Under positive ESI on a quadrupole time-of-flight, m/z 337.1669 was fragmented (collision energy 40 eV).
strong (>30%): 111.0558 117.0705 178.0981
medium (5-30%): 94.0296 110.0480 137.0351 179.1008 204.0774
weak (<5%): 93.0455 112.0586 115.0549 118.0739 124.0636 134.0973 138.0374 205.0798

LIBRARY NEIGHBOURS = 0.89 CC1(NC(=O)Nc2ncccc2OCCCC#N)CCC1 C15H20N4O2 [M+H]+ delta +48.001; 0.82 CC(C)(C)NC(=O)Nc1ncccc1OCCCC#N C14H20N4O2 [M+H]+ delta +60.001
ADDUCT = [M+H]+
FORMULA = C19H20N4O2
FRAGMENTS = 178.0981 C9H12N3O+, 137.0351 C6H5N2O2+, 117.0705 C9H9+, 111.0558 C5H7N2O+, 110.0480 C5H6N2O+
SMILES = C(#N)CCCOc1cccnc1NC(=O)NC1Cc2ccccc2C1
NAME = 1-[3-(3-cyanopropoxy)pyridin-2-yl]-3-(2,3-dihydro-1H-inden-2-yl)urea
